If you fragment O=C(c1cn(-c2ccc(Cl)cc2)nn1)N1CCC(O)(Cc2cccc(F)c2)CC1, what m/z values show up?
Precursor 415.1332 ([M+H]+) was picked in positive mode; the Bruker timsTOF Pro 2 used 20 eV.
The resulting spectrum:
+++ [30-100%]	180.0215 / 190.1030 / 208.1138 / 397.1228
++ [5-30%]	175.0919 / 178.0058 / 192.1184 / 208.0772 / 235.0383 / 415.1328
Ion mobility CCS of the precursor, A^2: 204.3
